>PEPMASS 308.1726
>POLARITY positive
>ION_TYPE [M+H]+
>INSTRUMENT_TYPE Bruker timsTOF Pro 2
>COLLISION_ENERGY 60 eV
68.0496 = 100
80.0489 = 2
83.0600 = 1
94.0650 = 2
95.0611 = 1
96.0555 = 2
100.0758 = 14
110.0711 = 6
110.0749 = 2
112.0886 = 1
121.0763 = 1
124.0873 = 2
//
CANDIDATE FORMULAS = C14H21N5O3 (+2.9 ppm), C13H26ClN3O3 (-3.1 ppm), C14H29NO2S2 (+4.4 ppm), C12H18FN9 (-5.2 ppm); 15 CHNOPSFCl formulas within 10 ppm
FORMULA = C14H21N5O3
FRAGMENTS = 110.0711 C5H8N3+; 100.0758 C5H10NO+; 68.0496 C4H6N+
GROUPS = amide; lactam; methoxy; secondary amine; piperazine; pyrrolidine; pyrazole
SMILES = COC1CNC(C(=O)N2CCN(c3cnn(C)c3)C(=O)C2)C1
NAME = 4-[(2S,4S)-4-methoxypyrrolidine-2-carbonyl]-1-(1-methyl-1H-pyrazol-4-yl)piperazin-2-one
